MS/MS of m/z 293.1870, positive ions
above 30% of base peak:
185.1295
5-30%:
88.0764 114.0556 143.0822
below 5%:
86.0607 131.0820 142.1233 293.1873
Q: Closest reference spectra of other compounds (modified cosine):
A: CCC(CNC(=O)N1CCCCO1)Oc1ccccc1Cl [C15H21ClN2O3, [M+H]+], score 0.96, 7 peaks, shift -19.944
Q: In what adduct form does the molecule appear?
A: [M+H]+
Q: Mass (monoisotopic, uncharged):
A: 292.1787
Q: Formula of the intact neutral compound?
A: C16H24N2O3
Q: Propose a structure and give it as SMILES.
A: CCC(CNC(=O)N1CCCCO1)Oc1ccccc1C
Q: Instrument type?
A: Bruker timsTOF Pro 2
Q: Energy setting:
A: 20 eV
